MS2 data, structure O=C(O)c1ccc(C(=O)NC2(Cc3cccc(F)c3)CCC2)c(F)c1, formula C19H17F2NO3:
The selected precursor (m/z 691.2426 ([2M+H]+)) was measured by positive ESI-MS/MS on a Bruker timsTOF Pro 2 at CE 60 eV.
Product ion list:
```
109.0457,0.43
163.0918,0.15
184.0408,1.00
```
